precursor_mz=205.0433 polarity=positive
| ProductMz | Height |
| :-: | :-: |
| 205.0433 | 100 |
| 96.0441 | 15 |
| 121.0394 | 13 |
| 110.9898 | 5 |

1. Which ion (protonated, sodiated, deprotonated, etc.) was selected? [M+H]+
2. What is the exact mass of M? 204.0357
3. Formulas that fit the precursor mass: C4H7F3N2O4 (+1.1 ppm), C5H11F2O4P (-1.4 ppm), C10H8N2OS (+1.4 ppm), C7H9FN2O2S (-4.2 ppm), C8H10FO3P (+4.2 ppm); 7 CHNOPSFCl formulas within 5 ppm
4. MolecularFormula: C10H8N2OS
5. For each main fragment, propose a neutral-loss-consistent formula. 121.0394 C6H5N2O+, 110.9898 C5H3OS+
6. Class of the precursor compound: Thiophenes / Thiophene carboxylic acids and derivatives
7. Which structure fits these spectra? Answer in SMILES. O=C(Nc1cccnc1)c1cccs1
8. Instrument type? Orbitrap ID-X
9. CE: 20% (normalized)
